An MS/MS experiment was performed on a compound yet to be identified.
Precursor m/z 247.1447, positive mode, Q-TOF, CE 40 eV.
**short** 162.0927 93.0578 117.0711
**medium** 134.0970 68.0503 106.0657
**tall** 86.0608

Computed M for [M+H]+: 247.1447 - 1.0073 = 246.1374
8 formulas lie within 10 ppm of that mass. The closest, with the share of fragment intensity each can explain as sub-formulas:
C7H18N8S -0.4 ppm, 82%
C14H18N2O2 +2.4 ppm, 100%
C7H15FN8O +8.7 ppm, 100%
Result: C14H18N2O2 (+2.4 ppm, RDBE 7). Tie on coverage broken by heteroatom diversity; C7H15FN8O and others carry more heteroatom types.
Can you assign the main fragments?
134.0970 C9H12N+, loss of C5H7NO2
106.0657 C7H8N+, loss of C7H11NO2
86.0608 C4H8NO+, loss of C10H11NO
68.0503 C4H6N+, loss of C10H13NO2
Observed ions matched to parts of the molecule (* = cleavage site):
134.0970 *N1CC(C)c2ccccc21
86.0608 *C1CC(O)CN1
68.0503 *C1CNC(*)C1
Solution: 5-(3-methyl-2,3-dihydro-1H-indole-1-carbonyl)pyrrolidin-3-ol (C14H18N2O2), SMILES CC1CN(C(=O)C2CC(O)CN2)c2ccccc21.
